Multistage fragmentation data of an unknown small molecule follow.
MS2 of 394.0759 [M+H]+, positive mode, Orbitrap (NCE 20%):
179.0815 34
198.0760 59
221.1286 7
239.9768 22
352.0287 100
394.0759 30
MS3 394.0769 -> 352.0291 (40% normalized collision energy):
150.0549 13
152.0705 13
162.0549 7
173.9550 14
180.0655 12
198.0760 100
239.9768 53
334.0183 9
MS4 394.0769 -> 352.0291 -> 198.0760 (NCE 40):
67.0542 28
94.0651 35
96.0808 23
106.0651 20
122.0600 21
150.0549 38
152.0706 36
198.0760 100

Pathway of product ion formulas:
C17H21BrN3O3+ -(C3H6)-> C14H15BrN3O3+
- Determine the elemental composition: C17H20BrN3O3
- Proposed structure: CC(C)N(C(=O)c1coc(C2CCOCC2)n1)c1ccc(Br)cn1
